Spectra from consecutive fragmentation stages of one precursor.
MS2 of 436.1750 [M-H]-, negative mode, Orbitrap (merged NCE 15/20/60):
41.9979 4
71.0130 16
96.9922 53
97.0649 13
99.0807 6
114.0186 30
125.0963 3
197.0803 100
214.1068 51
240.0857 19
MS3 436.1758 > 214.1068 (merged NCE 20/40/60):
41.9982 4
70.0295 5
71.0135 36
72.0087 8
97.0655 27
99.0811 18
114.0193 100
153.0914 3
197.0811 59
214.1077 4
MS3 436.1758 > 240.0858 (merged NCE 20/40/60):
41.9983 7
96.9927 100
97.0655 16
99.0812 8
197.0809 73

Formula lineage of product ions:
C25H26NO6- -(C15H10O2)-> C10H16NO4-
C25H26NO6- -(C14H12O)-> C11H14NO5-
Question: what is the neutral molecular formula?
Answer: C25H27NO6
Question: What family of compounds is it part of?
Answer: Organic acids and derivatives > Carboxylic acids and derivatives > Amino acids, peptides, and analogues
Question: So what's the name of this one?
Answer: Fmoc-Asp(OcHex)-OH
Question: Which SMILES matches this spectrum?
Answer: O=C(CC(NC(=O)OCC1c2ccccc2-c2ccccc21)C(=O)O)OC1CCCCC1
